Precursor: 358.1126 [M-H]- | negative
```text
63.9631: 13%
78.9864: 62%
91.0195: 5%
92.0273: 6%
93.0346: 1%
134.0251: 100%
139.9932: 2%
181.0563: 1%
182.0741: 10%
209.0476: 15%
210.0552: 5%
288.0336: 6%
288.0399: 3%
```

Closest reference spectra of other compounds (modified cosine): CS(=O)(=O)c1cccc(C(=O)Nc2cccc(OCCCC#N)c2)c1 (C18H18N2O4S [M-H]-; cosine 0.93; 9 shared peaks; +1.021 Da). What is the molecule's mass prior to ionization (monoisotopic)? 359.1191. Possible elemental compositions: C12H18F5N5S (-1.2 ppm), C19H21NO4S (+2.1 ppm), C16H20ClF2N3O2 (-3.7 ppm), C11H25N3O6S2 (+3.9 ppm); 84 CHNOPSFCl formulas within 10 ppm. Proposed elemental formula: C19H21NO4S. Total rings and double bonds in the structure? 10. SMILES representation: CS(=O)(=O)c1cccc(C(=O)Nc2cccc(OC3CCCC3)c2)c1. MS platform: Bruker timsTOF Pro 2. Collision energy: 60 eV. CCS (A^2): 196.5.
